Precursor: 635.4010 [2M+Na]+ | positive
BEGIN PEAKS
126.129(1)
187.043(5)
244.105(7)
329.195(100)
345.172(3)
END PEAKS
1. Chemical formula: C16H26N4O2
2. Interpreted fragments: 329.195 C16H26N4NaO2+; 244.105 C11H15N3NaO2+
3. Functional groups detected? amide; tertiary amine; piperidine; pyrimidine
4. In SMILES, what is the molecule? Cc1nc(C)c(CC(=O)NC(C)CN2CCCCC2)c(=O)[nH]1
5. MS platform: Bruker timsTOF Pro 2
6. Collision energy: stepped 20/40/60 eV
7. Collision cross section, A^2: 247.3
